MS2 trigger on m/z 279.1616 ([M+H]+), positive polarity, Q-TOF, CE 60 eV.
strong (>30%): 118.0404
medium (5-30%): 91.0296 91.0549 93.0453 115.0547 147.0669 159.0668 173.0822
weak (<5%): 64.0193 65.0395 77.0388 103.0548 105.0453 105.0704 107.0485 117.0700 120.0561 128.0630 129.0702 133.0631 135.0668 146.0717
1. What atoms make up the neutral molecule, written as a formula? C17H18N4
2. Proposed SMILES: CCC1(c2ccccc2)CN(c2ncnc3[nH]ccc23)C1
